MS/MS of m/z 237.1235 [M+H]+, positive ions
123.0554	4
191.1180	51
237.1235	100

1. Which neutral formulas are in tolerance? C12H16N2O3 (+0.6 ppm), C7H17ClN6O (+4.2 ppm), C9H17FN2O4 (-4.3 ppm), C6H17N6O2P (+4.9 ppm); 5 CHNOPSFCl formulas within 5 ppm
2. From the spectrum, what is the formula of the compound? C12H16N2O3
3. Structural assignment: CC(C)C(C)(NC(=O)c1cccnc1)C(=O)O
4. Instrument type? Orbitrap ID-X
5. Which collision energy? 20% (normalized)
